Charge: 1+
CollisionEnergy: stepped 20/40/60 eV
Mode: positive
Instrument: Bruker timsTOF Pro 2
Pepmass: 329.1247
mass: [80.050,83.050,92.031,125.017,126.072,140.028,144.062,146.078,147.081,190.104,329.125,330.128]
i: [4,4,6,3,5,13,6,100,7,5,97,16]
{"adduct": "[M+H]+", "formula": "C14H18F2N4OS", "name": "1-(2,2-difluoroethyl)-4-{[3-(4-methyl-1,3-thiazol-2-yl)-1,2,4-oxadiazol-5-yl]methyl}piperidine", "smiles": "Cc1csc(-c2noc(CC3CCN(CC(F)F)CC3)n2)n1"}
